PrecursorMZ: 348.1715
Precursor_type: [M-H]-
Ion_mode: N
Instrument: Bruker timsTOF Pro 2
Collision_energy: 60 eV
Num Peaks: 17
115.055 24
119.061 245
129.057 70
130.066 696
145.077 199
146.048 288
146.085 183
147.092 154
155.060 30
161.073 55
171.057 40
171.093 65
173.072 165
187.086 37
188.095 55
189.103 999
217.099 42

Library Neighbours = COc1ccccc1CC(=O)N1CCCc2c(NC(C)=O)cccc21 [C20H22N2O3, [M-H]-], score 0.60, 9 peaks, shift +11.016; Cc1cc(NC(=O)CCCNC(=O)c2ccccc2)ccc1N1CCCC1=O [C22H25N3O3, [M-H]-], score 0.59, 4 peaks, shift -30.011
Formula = C21H23N3O2
Fragments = 189.103 C11H13N2O-; 146.048 C8H6N2O-; 145.077 C9H9N2-; 130.066 C9H8N-; 119.061 C7H7N2-
Smiles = CC(=O)N1CCCc2cc(NC(=O)C3Cc4ccccc4CN3)ccc21
